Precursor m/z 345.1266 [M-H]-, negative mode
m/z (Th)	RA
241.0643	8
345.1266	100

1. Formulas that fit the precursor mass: C11H16F6N6 (-0.5 ppm), C12H23N6O2PS (-0.6 ppm), C15H26ClF3OS (-1.8 ppm), C11H27N2O6PS (+3.3 ppm), C18H22N2O3S (-3.6 ppm); 38 CHNOPSFCl formulas within 5 ppm
2. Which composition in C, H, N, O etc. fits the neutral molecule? C18H22N2O3S
3. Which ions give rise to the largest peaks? 241.0643 C10H13N2O3S-
4. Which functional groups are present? amide; sulfonamide; benzene ring
5. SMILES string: Cc1ccc(C)c(S(=O)(=O)NCC(=O)NCCc2ccccc2)c1
6. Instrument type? Orbitrap ID-X
7. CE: 20% (normalized)
